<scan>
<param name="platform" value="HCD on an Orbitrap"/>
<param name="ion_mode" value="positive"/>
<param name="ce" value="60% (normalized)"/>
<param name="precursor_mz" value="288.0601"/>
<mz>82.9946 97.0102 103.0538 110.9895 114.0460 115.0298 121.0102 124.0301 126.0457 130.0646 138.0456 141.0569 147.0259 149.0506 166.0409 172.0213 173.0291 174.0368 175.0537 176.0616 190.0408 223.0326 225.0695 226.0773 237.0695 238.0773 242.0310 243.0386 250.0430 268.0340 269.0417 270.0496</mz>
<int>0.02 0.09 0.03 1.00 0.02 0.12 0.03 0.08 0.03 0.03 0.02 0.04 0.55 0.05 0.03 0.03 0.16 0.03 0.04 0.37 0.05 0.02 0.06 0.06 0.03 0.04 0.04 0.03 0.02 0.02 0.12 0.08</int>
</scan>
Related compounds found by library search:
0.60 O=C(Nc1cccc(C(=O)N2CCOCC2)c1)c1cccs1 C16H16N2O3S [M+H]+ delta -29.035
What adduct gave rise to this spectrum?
[M+H-H2O]+
What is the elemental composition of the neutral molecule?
C14H12FN3O2S
Notes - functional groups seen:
alcohol, furan, thiophene, pyrimidine, aryl fluoride
Best-matching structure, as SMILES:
OC(CNc1ncc(F)cn1)c1ccc(-c2cccs2)o1
